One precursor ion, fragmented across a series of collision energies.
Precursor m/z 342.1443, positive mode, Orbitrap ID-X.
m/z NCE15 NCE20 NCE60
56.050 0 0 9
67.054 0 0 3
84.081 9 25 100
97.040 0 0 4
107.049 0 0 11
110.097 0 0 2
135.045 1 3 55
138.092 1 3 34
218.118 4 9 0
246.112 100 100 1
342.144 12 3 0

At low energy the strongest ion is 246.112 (C14H16NO3+), but at high energy 84.081 (C5H10N+) outgrows it.
How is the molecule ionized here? [M+H]+. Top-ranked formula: C18H19N3O4. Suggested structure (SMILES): O=C(C1COc2ccccc2O1)N1CCCC(Oc2cnccn2)C1.
